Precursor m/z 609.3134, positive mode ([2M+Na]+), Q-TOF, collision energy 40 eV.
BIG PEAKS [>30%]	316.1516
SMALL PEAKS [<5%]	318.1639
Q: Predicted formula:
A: C16H23NO4
